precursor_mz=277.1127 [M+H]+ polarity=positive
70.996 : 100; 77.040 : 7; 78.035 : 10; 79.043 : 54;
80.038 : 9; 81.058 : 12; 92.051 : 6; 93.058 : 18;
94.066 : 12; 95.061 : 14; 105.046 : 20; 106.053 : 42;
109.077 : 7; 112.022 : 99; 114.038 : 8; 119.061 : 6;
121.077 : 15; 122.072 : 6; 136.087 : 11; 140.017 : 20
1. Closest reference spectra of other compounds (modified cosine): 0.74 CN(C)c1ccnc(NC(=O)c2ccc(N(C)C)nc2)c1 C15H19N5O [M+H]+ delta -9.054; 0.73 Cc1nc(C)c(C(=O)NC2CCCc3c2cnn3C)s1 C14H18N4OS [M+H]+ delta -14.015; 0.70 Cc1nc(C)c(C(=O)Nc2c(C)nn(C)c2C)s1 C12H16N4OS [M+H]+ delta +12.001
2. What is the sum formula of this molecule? C13H16N4OS
3. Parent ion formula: C13H17N4OS+
4. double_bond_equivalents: 8
5. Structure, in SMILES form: N(C)(C)c1ccc(NC(=O)c2sc(C)nc2C)nc1
6. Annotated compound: N-[5-(dimethylamino)pyridin-2-yl]-2,4-dimethyl-1,3-thiazole-5-carboxamide
7. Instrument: Bruker timsTOF Pro 2
8. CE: 60 eV
